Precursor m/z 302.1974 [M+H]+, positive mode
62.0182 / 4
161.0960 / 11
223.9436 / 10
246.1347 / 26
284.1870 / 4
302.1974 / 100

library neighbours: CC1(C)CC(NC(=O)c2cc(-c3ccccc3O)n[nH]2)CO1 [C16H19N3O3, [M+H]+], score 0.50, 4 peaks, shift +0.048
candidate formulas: C16H23N5O (-0.5 ppm), C16H31NS2 (+1.1 ppm), C8H25ClFN9 (-1.4 ppm), C15H27NO5 (+4.0 ppm), C13H24FN5O2 (-4.2 ppm); 6 CHNOPSFCl formulas within 5 ppm
formula: C16H23N5O
smiles: CCCCn1nnc(NC(=O)c2ccc(C(C)(C)C)cc2)n1
instrument: Orbitrap ID-X
collision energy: NCE 20%
